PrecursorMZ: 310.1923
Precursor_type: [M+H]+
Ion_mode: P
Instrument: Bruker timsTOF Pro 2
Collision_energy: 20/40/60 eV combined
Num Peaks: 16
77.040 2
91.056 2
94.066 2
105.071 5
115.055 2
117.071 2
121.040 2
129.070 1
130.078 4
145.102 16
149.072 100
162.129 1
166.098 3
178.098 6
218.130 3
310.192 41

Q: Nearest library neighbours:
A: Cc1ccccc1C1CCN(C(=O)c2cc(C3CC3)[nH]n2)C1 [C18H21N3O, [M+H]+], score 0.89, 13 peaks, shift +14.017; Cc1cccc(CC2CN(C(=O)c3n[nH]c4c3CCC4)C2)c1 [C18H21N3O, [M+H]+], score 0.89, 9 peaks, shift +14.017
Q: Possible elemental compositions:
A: C19H23N3O (+2.9 ppm), C13H25F2N3O3 (-4.4 ppm), C11H27N5O3S (+5.1 ppm), C12H20FN9 (+7.9 ppm); 14 CHNOPSFCl formulas within 10 ppm
Q: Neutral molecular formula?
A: C19H23N3O
Q: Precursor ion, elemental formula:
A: C19H24N3O+
Q: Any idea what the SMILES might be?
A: Cc1ccccc1C1CCCN1C(=O)c1[nH]nc2c1CCCC2
